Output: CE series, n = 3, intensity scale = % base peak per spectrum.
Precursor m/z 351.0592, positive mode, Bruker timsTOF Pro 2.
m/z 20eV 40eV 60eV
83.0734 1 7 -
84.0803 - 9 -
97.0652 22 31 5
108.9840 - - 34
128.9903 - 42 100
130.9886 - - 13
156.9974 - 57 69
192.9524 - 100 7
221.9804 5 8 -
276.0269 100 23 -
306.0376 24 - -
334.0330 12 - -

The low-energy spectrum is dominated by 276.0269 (C11H12ClFNO2S+), the high-energy spectrum by 128.9903 (C6H3ClF+).
{"adduct": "[M+H]+", "fragments": "334.0330 C13H14ClFNO4S+, 306.0376 C12H14ClFNO3S+, 276.0269 C11H12ClFNO2S+, 192.9524 C6H3ClFO2S+, 128.9903 C6H3ClF+, 108.9840 C6H2Cl+, 97.0652 C6H9O+", "formula": "C13H16ClFN2O4S", "smiles": "NC(=O)C1(CNS(=O)(=O)c2ccc(F)c(Cl)c2)CCOCC1", "name": "4-[(3-chloro-4-fluorobenzenesulfonamido)methyl]oxane-4-carboxamide"}
